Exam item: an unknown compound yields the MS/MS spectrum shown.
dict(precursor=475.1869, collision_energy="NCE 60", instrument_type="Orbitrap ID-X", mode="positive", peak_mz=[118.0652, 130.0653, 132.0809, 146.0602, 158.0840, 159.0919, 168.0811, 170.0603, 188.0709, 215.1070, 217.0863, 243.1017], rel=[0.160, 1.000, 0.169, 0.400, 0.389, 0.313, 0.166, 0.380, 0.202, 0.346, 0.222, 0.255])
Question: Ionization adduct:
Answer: [M+H]+
Question: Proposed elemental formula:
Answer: C27H26N2O6
Question: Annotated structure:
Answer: CC(Oc1ccc2c3c(c(=O)oc2c1)CCCC3)C(=O)NC(Cc1c[nH]c2ccccc12)C(=O)O
